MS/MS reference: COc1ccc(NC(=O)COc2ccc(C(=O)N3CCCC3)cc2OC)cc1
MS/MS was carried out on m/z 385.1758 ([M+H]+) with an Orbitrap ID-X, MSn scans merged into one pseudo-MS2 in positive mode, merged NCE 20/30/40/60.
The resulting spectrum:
(52.0307,170)
(55.0542,429)
(56.0131,252)
(65.0385,169)
(66.0463,205)
(67.0542,88)
(93.0572,522)
(95.0491,113)
(98.0599,381)
(108.0205,215)
(121.0523,93)
(121.0646,339)
(136.0756,789)
(151.0389,971)
(165.0546,164)
(165.0783,98)
(202.0863,163)
(222.1126,999)
(234.1126,922)
(385.1759,727)
